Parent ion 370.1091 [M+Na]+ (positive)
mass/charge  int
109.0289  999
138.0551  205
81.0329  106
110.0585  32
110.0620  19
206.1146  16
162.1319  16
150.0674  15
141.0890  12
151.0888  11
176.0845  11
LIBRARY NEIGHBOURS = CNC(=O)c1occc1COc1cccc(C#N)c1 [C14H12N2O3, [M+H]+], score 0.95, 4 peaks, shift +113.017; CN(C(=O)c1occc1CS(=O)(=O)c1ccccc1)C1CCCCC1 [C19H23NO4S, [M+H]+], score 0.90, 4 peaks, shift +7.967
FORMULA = C18H21NO4S
PRECURSOR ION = C18H21NNaO4S+
GROUPS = amide, sulfone, benzene ring, furan
SMILES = CN(C(=O)c1occc1CS(=O)(=O)c1ccccc1)C1CCCC1
INSTRUMENT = Bruker timsTOF Pro 2
COLLISION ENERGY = 60 eV
CCS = 189.2
